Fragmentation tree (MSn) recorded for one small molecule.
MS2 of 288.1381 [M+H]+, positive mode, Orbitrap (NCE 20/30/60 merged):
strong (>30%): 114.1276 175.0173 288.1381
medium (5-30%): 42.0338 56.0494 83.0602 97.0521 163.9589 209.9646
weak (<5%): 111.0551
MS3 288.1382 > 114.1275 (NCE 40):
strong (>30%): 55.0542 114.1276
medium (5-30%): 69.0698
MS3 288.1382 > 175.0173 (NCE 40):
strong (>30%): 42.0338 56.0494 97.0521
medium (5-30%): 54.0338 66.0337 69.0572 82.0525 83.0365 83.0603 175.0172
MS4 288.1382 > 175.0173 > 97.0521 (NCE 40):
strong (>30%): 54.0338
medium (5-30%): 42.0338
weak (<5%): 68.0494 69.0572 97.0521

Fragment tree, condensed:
C12H22N3O3S+ -(C5H6N2O3S)-> C7H16N+
C12H22N3O3S+ -(C7H15N)-> C5H7N2O3S+ -(NO2S)-> C5H7NO+
1. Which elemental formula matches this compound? C12H21N3O3S
2. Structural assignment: C1CC(CC)CCN1S(=O)(=O)NCc1ocnc1C
